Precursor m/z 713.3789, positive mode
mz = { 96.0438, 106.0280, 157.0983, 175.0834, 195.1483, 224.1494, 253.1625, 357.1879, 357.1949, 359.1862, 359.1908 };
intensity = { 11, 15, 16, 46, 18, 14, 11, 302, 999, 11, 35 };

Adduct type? [2M+H]+. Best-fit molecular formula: C19H24N4O3. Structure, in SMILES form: O=C(c1ccncc1)N1CCC(N2C(=O)NC3(CCCCCC3)C2=O)C1. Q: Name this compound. 3-[1-(pyridine-4-carbonyl)pyrrolidin-3-yl]-1,3-diazaspiro[4.6]undecane-2,4-dione. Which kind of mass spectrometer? Bruker timsTOF Pro 2. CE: 60 eV. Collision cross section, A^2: 285.0.
